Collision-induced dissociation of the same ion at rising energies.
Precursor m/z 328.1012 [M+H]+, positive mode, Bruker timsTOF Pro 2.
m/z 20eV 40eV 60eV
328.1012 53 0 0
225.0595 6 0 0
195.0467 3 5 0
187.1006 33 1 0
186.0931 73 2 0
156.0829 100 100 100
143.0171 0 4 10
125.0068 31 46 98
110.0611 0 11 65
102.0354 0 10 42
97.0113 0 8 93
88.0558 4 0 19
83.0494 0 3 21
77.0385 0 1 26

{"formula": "C15H18FNO4S", "smiles": "O=C(N1CC(F)C1)C1(S(=O)(=O)c2ccccc2)CCOCC1", "name": "1-[4-(benzenesulfonyl)oxane-4-carbonyl]-3-fluoroazetidine"}
